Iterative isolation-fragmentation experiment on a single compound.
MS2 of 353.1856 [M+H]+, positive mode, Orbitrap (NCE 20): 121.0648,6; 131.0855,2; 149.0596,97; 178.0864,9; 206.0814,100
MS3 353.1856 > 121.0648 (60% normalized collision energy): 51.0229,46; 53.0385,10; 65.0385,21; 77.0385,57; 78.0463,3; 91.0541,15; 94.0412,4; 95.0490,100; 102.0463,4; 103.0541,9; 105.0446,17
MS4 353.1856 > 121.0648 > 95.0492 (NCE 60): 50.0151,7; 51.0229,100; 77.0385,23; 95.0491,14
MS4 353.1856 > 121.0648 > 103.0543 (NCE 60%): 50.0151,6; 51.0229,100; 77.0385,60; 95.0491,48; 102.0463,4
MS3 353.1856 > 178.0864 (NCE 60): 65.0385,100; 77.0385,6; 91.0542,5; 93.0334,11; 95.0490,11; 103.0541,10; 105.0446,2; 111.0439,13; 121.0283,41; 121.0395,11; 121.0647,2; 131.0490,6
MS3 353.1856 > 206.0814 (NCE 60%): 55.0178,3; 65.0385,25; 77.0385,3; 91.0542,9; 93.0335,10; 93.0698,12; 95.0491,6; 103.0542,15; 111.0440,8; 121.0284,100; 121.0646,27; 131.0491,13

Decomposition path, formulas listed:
C21H25N2O3+ -(C13H16N2O2)-> C8H9O+ -(C2H2)-> C6H7O+
C21H25N2O3+ -(C13H16N2O2)-> C8H9O+ -(H2O)-> C8H7+
C21H25N2O3+ -(C11H13NO)-> C10H12NO2+
C21H25N2O3+ -(C10H13N)-> C11H12NO3+
Q: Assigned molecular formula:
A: C21H24N2O3
Q: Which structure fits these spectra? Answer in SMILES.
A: CCOc1ccccc1C(=O)NCC(=O)NC1CC(c2ccccc2)C1
